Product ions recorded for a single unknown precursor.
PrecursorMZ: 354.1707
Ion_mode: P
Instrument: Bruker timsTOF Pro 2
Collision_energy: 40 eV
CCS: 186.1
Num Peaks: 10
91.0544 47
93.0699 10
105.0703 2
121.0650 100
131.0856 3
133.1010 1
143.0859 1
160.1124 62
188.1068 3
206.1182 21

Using [M+H]+, the arithmetic 354.1707 - 1.0073 gives 353.1634 Da for M.
Q: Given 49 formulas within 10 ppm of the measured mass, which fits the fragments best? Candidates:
C14H23N7O2S +0.1 ppm, 100%
C18H24FNO5 -1.2 ppm, 100%
C21H23NO4 +2.0 ppm, 100%
C16H24ClN5O2 +4.4 ppm, 100%
Fragment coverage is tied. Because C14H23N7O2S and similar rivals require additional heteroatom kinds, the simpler C21H23NO4 is chosen (+2.0 ppm; RDBE 11).
How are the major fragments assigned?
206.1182 C12H16NO2+, loss of C9H8O2
160.1124 C11H14N+, loss of C10H10O4
121.0650 C8H9O+, loss of C13H15NO3
93.0699 C7H9+, loss of C14H15NO4
91.0544 C7H7+, loss of C14H17NO4; benzyl/tropylium
Annotation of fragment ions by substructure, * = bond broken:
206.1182 *N1CCC(C(=O)O)(c2ccccc2)CC1
160.1124 *N1CCC(*)(c2ccccc2)CC1
121.0650 *Cc1ccccc1OC
93.0699 *Cc1ccccc1*
Result: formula C21H23NO4, SMILES COc1ccccc1CC(=O)N1CCC(C(=O)O)(c2ccccc2)CC1
